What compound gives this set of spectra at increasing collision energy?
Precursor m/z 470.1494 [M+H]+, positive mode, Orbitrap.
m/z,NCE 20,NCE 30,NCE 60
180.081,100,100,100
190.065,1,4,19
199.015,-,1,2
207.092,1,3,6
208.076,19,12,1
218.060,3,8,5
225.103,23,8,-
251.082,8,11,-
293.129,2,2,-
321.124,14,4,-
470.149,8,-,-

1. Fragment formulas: 321.124 C19H17N2O3+, 251.082 C15H11N2O2+, 225.103 C14H13N2O+, 208.076 C14H10NO+, 190.065 C6H9F5N+, 180.081 C13H10N+
2. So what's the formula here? C22H20F5N3O3
3. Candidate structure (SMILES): CC(C)(C(=O)NCC(F)(F)C(F)(F)F)C(=O)NC1C(=O)Nc2ccccc2-c2ccccc21
